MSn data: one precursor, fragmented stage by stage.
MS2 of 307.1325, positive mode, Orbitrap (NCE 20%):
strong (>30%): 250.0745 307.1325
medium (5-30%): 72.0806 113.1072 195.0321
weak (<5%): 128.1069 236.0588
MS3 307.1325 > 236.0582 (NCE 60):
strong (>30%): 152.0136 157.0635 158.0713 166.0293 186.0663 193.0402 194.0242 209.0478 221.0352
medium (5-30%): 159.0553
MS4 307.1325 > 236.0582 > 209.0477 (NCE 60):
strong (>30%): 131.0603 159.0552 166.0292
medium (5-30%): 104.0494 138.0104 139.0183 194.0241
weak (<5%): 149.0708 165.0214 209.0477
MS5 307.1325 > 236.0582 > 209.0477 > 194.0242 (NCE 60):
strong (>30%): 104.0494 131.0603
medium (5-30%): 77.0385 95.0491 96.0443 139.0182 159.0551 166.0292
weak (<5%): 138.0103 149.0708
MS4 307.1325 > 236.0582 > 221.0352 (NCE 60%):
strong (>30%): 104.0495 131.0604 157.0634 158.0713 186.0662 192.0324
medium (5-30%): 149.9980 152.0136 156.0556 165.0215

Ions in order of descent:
C15H20ClN4O+ -(C4H9N)-> C11H11ClN3O+ -(CHN)-> C10H10ClN2O+ -(CH3)-> C9H7ClN2O+
C15H20ClN4O+ -(C4H9N)-> C11H11ClN3O+ -(CH3)-> C10H8ClN3O+
Q: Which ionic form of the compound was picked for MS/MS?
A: [M+H]+
Q: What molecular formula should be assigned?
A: C15H19ClN4O
Q: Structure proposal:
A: COc1cc2ncnc(N3CCCN(C)CC3)c2cc1Cl
